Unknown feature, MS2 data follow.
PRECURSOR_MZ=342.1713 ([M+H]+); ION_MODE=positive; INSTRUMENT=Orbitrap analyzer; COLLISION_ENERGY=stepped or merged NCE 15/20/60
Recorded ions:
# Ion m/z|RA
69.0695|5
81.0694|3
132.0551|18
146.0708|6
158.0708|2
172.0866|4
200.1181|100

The [M+H]+ assignment implies a neutral mass of 342.1713 - 1.0073 = 341.1640 Da.
Formula: C18H20FN5O, -3.4 ppm, RDBE 11 (one of 19 candidates at 5 ppm).
Main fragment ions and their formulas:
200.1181 C12H14N3+, loss of C6H7FN2O
172.0866 C10H10N3+, loss of C8H11FN2O
146.0708 C8H8N3+, loss of C10H13FN2O
132.0551 C7H6N3+, loss of C11H15FN2O
69.0695 C5H9+, loss of C13H12FN5O
Cleavage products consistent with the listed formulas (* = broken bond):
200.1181 *CC1CCN(c2cc(C#N)ccn2)CC1
172.0866 *CCN(CC*)c1cc(C#N)ccn1
Pretty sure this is Cc1nc(C)c(F)c(OCC2CCN(c3cc(C#N)ccn3)CC2)n1 - formula checks out as C18H20FN5O.
